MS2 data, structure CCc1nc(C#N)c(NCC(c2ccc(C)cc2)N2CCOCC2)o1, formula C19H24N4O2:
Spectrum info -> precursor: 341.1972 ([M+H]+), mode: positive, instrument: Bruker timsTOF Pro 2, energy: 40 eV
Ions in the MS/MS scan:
# M/Z,Rel. Int.
88.076,25
117.071,100
121.041,40
129.071,36
144.082,75
156.082,23
171.093,28
199.088,16
Ion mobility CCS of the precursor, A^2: 185.1
